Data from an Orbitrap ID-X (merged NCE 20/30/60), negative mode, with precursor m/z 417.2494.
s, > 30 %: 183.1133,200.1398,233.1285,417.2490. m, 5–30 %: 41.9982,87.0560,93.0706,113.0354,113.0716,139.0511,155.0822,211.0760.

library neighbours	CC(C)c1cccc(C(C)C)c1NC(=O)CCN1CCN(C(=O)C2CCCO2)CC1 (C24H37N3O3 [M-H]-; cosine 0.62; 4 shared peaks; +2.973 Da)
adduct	[M-H]-
neutral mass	418.2580
formula	C22H34N4O4
fragments	233.1285 C13H17N2O2-; 200.1398 C9H18N3O2-; 183.1133 C9H15N2O2-
diagnostic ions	41.9982 = cyanate
class	Carboxylic acids and derivatives / Amino acids, peptides, and analogues
smiles	CC=CC=CC=CC(=O)N(C)C(C(=O)NC(C)C(=O)N1CCCC1C(N)=O)C(C)C
